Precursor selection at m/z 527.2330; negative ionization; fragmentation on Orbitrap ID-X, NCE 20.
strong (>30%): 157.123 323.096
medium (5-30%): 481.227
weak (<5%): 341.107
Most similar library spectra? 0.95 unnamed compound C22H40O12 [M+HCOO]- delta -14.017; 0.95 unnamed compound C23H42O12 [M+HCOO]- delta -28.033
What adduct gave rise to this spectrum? [M+HCOO]-
Computed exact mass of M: 482.2363
Write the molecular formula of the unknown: C21H38O12
So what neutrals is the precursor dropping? CH2O2 (formic acid from the adduct) to 481.227
Class-specific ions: 157.123 = fatty acyl carboxylate 9:0
Assign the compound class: Lipids and lipid-like molecules > Saccharolipids
SMILES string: OC1C(COC(=O)CCCCCC(C)C)OC(OC2OC(CO)C(O)C(O)C2O)C(O)C1O
